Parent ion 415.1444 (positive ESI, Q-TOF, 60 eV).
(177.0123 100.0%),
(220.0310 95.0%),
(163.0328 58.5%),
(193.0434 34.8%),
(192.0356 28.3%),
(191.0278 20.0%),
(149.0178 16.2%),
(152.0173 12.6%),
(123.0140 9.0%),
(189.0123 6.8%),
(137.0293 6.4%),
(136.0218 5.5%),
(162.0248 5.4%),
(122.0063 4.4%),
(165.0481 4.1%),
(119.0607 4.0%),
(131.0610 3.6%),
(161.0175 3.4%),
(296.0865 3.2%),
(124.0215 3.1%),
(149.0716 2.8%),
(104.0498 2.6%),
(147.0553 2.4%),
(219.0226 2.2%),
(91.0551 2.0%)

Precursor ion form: [M+H]+
Formula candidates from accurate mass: C20H22N4O4S (+2.3 ppm), C13H27N4O7PS (+8.0 ppm), C11H24Cl2N10O3 (-9.3 ppm); 188 CHNOPSFCl formulas within 10 ppm
Deduce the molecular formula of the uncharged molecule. C20H22N4O4S
PRECURSOR_FORMULA: C20H23N4O4S+
Connectivity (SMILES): COCc1nc(OC)c2c(C)c(C(=O)NC(C(=O)NC)c3ccccc3)sc2n1
